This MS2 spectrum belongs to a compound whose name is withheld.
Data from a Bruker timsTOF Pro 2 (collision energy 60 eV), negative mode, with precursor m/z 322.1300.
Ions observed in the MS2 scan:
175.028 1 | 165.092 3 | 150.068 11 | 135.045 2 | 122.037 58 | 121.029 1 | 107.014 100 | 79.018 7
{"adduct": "[M-H]-", "neutral_mass": "323.1369", "precursor_ion": "C16H20NO6-", "fragments": "150.068 C9H10O2-, 122.037 C7H6O2-, 79.018 C5H3O-", "formula": "C16H21NO6", "rdbe": "7", "groups": "carboxylic acid; amide; methoxy; benzene ring; morpholine", "smiles": "COc1cc(C(=O)N2CCOCC2C(=O)O)ccc1OC(C)C"}
